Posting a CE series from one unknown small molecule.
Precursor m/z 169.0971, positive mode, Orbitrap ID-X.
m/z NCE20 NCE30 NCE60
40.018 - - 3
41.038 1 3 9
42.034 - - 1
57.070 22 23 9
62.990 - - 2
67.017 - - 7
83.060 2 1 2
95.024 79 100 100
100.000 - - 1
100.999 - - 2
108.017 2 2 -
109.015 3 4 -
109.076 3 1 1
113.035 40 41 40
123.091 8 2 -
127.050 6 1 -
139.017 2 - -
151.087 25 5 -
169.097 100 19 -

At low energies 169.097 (C8H13N2O2+) dominates the spectrum; 95.024 (C4H3N2O+) does so at high energies.
1. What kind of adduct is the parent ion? [M+H]+
2. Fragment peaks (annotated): 151.087 C8H11N2O+, 113.035 C4H5N2O2+, 95.024 C4H3N2O+, 57.070 C4H9+
3. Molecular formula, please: C8H12N2O2
4. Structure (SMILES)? CCC(C)n1ccc(C(=O)O)n1
